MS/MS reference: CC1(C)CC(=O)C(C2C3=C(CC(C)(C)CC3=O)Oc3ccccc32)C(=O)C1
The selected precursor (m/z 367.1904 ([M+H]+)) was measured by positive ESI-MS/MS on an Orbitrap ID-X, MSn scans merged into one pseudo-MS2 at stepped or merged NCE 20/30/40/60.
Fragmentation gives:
low abundance:
89.038 [C7H5+],65.039 [C5H5+],367.191 [C23H27O4+],63.023 [C5H3+]
less abundant:
143.049 [C10H7O+]
abundant:
227.107 [C15H15O2+],171.044 [C11H7O2+],115.054 [C9H7+]
